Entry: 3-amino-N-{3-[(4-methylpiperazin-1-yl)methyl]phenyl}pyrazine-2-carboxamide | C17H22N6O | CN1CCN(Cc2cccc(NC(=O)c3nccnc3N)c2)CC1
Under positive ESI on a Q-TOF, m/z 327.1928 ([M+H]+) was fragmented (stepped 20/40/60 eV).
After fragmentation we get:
94.0411 6 C4H4N3+
99.0928 7 C5H11N2+
132.0464 6 C8H6NO+
182.0722 18 C11H8N3+
183.0705 5 C12H9NO+
184.0871 18 C11H10N3+
185.0823 10 C10H9N4+
198.0701 5
200.0827 5 C11H10N3O+
210.0678 10 C12H8N3O+
227.0937 74 C12H11N4O+
327.1937 100 C17H23N6O+
